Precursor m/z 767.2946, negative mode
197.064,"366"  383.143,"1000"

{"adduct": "[2M-H]-", "neutral_mass": "384.1508", "formula": "C21H24N2O3S", "smiles": "CCc1cc(=O)c2cc(NS(=O)(=O)c3ccc(CC(C)C)cc3)ccc2[nH]1", "instrument": "Bruker timsTOF Pro 2", "collision_energy": "stepped 20/40/60 eV", "ccs": "263.2"}
